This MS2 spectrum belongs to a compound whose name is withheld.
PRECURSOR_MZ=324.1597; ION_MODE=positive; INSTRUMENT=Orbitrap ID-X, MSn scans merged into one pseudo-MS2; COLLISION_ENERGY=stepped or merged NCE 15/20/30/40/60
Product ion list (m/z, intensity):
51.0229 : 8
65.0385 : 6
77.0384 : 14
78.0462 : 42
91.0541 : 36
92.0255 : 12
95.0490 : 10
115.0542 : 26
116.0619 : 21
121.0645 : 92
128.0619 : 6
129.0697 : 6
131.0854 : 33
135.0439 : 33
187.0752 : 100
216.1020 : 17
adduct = [M+H]+
formula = C20H21NO3
smiles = COc1ccc(CNC(=O)c2oc3c(C)c(C)ccc3c2C)cc1
name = N-(4-methoxybenzyl)-3,6,7-trimethyl-1-benzofuran-2-carboxamide
